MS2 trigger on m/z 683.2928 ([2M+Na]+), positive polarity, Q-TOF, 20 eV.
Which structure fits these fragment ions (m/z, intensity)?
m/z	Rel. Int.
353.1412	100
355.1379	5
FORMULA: C17H22N4OS
